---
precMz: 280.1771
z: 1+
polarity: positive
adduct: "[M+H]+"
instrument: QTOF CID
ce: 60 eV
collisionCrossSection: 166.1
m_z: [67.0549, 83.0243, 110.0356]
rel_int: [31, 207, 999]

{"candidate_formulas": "C13H21N5O2 (+1.1 ppm), C13H29NOS2 (+2.7 ppm), C8H22ClN9 (+4.1 ppm), C12H26ClN3O2 (-5.5 ppm), C11H20F3N5 (+9.8 ppm); 8 CHNOPSFCl formulas within 10 ppm", "formula": "C13H21N5O2", "fragments": "110.0356 C4H4N3O+, 67.0549 C5H7+", "groups": "amide, alcohol, tertiary amine, pyrrolidine", "name": "N-[(1R,2S)-2-(3-hydroxypyrrolidin-1-yl)cyclopentyl]-2-methyl-2H-1,2,3-triazole-4-carboxamide", "smiles": "Cn1ncc(C(=O)NC2CCCC2N2CCC(O)C2)n1"}
